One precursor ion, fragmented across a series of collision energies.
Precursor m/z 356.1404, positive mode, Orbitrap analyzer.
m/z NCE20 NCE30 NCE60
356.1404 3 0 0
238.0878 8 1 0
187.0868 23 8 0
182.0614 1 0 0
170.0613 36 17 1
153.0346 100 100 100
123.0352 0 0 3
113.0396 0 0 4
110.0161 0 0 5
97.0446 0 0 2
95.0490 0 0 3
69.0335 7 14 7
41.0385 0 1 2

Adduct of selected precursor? [M+H]+. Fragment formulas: 187.0868 C11H11N2O+; 170.0613 C8H9FNO2+; 153.0346 C8H6FO2+; 69.0335 C4H5O+. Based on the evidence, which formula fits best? C19H18FN3O3. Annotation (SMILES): c1(F)cc(OC)ccc1C(=O)NCC(C)c1nc(-c2ccccc2)no1.
